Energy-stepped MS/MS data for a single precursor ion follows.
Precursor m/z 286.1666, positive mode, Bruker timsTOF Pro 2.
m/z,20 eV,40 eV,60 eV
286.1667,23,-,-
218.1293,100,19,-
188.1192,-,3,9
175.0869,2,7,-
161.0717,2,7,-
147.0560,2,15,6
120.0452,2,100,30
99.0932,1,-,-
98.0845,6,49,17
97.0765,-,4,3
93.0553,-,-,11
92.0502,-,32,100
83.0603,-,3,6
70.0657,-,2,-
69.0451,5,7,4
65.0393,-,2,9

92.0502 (C6H6N+) becomes the base peak at high energy, while 218.1293 (C12H16N3O+) holds that role at low energy.
{"adduct": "[M+H]+", "fragments": "218.1293 C12H16N3O+; 147.0560 C8H7N2O+; 120.0452 C7H6NO+; 98.0845 C5H10N2+; 92.0502 C6H6N+", "formula": "C15H19N5O", "smiles": "c1cnc(C2CN(C(=O)c3ccc(C)nc3)CCN2C)[nH]1"}
